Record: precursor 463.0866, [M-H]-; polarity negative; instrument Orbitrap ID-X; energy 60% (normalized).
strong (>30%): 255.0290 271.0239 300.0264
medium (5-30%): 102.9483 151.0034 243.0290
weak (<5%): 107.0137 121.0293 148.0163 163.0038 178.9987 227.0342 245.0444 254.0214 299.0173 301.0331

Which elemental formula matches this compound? C21H20O12. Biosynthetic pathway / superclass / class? Shikimates and Phenylpropanoids / Flavonoids / Flavonols. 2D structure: O=c1c(OC2OC(CO)C(O)C(O)C2O)c(-c2ccc(O)c(O)c2)oc2cc(O)cc(O)c12. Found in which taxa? Hypericum perforatum, Malus pumila, Malus domestica, among others.
